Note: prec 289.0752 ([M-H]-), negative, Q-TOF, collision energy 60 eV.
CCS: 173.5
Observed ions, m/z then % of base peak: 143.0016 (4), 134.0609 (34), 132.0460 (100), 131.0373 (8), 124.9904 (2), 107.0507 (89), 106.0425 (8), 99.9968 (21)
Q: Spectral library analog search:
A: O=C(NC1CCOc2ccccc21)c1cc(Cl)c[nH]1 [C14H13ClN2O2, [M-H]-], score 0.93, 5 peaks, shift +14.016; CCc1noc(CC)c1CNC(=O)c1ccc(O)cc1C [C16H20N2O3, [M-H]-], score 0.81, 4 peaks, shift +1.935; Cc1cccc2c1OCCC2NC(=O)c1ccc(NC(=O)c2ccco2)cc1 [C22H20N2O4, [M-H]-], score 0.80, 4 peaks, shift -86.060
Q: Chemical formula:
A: C15H15ClN2O2
Q: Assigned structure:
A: Cc1cccc2c1OCCC2NC(=O)c1cc(Cl)c[nH]1
